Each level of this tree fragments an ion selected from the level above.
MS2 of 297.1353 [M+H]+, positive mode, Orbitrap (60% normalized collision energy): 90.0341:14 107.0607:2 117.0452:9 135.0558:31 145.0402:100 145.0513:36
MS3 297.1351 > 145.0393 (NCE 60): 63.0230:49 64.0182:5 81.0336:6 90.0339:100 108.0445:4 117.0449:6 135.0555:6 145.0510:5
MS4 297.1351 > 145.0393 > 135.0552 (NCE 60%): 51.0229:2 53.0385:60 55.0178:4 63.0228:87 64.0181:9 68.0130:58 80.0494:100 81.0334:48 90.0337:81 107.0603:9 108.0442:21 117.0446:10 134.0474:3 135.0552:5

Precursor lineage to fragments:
C16H17N4O2+ -(C8H12N2O)-> C8H5N2O+
So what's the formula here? C16H16N4O2. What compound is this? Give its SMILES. Cc1cc(C2CCCN2C(=O)c2ccc3[nH]ncc3c2)no1.
